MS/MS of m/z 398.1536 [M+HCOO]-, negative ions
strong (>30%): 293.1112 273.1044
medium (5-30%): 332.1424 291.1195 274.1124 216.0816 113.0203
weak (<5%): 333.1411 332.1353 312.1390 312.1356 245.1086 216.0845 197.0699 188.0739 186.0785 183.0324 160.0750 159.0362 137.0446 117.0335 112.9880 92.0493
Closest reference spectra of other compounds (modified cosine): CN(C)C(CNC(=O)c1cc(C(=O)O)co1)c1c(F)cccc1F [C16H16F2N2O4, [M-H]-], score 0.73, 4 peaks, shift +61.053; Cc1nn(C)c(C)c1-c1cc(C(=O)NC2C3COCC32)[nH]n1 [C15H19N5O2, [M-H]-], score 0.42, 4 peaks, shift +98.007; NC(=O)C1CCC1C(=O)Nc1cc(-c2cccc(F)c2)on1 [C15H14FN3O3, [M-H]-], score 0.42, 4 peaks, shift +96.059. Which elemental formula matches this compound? C17H21F2N3O3. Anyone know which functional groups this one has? amide, benzene ring, pyrrolidine, aryl fluoride. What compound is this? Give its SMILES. CNC(=O)C1CCCN1C(=O)CC(NC(C)=O)c1c(F)cccc1F. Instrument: Bruker timsTOF Pro 2. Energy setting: 20/40/60 eV combined. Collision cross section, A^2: 188.9.
